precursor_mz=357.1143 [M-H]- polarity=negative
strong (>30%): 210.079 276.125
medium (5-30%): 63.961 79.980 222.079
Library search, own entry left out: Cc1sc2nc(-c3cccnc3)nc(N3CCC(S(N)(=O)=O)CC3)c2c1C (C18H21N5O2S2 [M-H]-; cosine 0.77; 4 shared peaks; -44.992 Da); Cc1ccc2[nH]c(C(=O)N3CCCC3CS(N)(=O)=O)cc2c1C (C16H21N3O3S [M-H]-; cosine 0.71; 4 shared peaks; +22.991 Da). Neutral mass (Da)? 358.1212. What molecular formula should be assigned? C16H18N6O2S. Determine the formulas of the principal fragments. 276.125 C16H14N5-, 222.079 C12H8N5-, 210.079 C11H8N5-, 79.980 H2NO2S-, 63.961 O2S-. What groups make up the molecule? sulfonamide; benzene ring; piperidine; pyrimidine. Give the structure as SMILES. NS(=O)(=O)C1CCN(c2cc(-c3ccccc3)nc3ncnn23)CC1. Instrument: Bruker timsTOF Pro 2. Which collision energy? 40 eV. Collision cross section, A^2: 193.8.
